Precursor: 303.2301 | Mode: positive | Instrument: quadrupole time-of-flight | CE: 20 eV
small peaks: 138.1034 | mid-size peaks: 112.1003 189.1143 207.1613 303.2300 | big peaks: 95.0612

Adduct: [M+H]+
Formula: C16H26N6
Smiles: CC1CN(Cc2ccnn2C)CC(C)N1Cc1ccnn1C
Name: (2R,6S)-2,6-dimethyl-1,4-bis[(1-methyl-1H-pyrazol-5-yl)methyl]piperazine
